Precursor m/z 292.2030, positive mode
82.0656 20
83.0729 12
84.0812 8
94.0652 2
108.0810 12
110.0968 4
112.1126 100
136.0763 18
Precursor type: [M+H]+
Candidate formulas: C13H26FN3O3 (-0.3 ppm), C9H25N9S (+1.2 ppm), C16H25N3O2 (+3.6 ppm), C11H26ClN7 (+6.5 ppm), C11H23F2N7 (-8.8 ppm); 9 CHNOPSFCl formulas within 10 ppm
Formula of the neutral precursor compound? C16H25N3O2
Present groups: amide, tertiary amine, piperidine
Resolved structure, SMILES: Cc1nc(CC2CC2)oc1C(=O)NCC1CCN(C)CC1
Identify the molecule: 2-(cyclopropylmethyl)-4-methyl-N-[(1-methylpiperidin-4-yl)methyl]-1,3-oxazole-5-carboxamide
Instrument: Bruker timsTOF Pro 2
CE: 60 eV
Collision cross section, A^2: 175.1
